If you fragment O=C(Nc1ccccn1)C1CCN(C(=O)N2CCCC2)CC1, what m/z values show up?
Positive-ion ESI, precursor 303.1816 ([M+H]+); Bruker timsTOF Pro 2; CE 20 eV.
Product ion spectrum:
MAJOR (above 30% of base peak) at m/z 303.1822 [C16H23N4O2+]	232.1086 [C12H14N3O2+]	209.1292 [C11H17N2O2+]	112.0761 [C6H10NO+].
MODERATE (5-30%) at m/z 188.1192 [C11H14N3+]	98.0602 [C5H8NO+].
CCS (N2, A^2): 169.2
